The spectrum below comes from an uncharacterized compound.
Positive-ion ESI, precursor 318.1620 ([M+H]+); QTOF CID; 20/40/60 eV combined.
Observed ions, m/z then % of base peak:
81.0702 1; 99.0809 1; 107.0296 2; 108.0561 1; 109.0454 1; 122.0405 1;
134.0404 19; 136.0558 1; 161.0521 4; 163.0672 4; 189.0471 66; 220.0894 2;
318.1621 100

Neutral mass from [M+H]+: 318.1620 - 1.0073 = 317.1547 Da.
31 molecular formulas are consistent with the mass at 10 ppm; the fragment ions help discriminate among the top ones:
C19H24ClNO +0.3 ppm, 67%
C18H24NO2P +0.8 ppm, 76%
C8H22F2N7O2P +2.1 ppm, 76%
C17H20FN3O2 +2.4 ppm, 100%
Unlike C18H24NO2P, C17H20FN3O2 can explain m/z 109.0454, namely as C7H6F+.
Preferred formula C17H20FN3O2 -- +2.4 ppm, RDBE 9, strongest fragment support.
Fragment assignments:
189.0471 C10H6FN2O+, loss of C7H15NO
163.0672 C9H8FN2+, loss of C8H13NO2
161.0521 C9H6FN2+, loss of C8H15NO2
Rough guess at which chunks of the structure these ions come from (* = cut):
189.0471 *C(=O)c1cncn1-c1ccc(F)cc1
163.0672 *c1cncn1-c1ccc(F)cc1
161.0521 *c1cncn1-c1ccc(F)cc1
Identity: 1-(4-fluorophenyl)-N-methyl-N-[(oxan-4-yl)methyl]-1H-imidazole-5-carboxamide, C17H20FN3O2, structure CN(CC1CCOCC1)C(=O)c1cncn1-c1ccc(F)cc1.
